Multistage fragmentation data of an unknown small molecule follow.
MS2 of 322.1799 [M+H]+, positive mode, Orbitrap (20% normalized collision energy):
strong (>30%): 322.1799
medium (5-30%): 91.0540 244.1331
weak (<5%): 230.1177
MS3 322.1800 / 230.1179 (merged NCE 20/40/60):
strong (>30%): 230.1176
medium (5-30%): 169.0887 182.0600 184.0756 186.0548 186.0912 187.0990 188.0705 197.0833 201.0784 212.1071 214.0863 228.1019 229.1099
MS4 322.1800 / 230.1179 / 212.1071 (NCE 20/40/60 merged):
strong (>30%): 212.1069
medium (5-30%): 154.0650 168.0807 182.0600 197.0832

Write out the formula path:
C21H24NO2+, minus C7H8 gives C14H16NO2+, minus H2O gives C14H14NO+
Molecular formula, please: C21H23NO2. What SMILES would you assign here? COc1ccc2c(c1)C(=O)N(Cc1ccccc1)C1CCCCC21.
